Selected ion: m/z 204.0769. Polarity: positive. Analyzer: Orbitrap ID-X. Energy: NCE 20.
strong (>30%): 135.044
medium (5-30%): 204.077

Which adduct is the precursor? [M+H]+. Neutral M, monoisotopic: 203.0695. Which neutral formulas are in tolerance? C10H9N3O2 (+0.7 ppm), C7H13ClF3N (+3.8 ppm), C5H12F3N3S (-3.8 ppm), C5H10ClN7 (+4.9 ppm); 5 CHNOPSFCl formulas within 5 ppm. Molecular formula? C10H9N3O2. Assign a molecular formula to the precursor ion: C10H10N3O2+. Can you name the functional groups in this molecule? carboxylic acid; benzene ring. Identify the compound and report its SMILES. n1cnn(Cc2cccc(C(=O)O)c2)c1.
